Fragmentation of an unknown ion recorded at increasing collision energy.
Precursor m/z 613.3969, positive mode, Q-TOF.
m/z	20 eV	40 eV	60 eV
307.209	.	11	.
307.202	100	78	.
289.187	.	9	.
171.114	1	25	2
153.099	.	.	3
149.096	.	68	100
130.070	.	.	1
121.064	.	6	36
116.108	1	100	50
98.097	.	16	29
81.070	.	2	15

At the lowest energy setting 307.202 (C17H27N2O3+) is the base peak; at the highest, 149.096 (C10H13O+) is.
1. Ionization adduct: [2M+H]+
2. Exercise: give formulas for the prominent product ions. 307.202 C17H27N2O3+, 171.114 C8H15N2O2+, 149.096 C10H13O+, 121.064 C8H9O+, 116.108 C6H14NO+, 98.097 C6H12N+, 81.070 C6H9+
3. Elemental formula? C17H26N2O3
4. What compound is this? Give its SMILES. CCOc1ccc(CNC(=O)NCC2CCCC2O)cc1C
5. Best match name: 1-[(4-ethoxy-3-methylphenyl)methyl]-3-[(2-hydroxycyclopentyl)methyl]urea
